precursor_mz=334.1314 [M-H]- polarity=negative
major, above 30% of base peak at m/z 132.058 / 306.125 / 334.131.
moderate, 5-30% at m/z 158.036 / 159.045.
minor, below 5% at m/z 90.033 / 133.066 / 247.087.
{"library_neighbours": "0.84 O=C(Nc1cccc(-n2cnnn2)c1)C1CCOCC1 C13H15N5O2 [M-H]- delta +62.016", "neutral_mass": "335.1382", "formula": "C18H17N5O2", "fragments": "159.045 C10H7O2-", "smiles": "COc1cccc(C2CC2C(=O)Nc2cccc(-n3cnnn3)c2)c1", "instrument": "Bruker timsTOF Pro 2", "collision_energy": "20 eV", "ccs": "191.2"}
